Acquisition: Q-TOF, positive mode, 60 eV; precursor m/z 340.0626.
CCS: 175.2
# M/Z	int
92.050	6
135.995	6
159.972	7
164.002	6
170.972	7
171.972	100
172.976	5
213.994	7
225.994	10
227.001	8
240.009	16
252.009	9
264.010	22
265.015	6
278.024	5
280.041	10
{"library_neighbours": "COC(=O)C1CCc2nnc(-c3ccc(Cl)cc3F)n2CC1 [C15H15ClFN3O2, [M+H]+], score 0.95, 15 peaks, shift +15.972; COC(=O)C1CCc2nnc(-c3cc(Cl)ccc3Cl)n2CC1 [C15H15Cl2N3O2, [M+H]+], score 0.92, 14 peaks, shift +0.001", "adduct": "[M+H]+", "formula": "C15H15Cl2N3O2", "smiles": "COC(=O)C1CCc2nnc(-c3ccc(Cl)cc3Cl)n2CC1"}
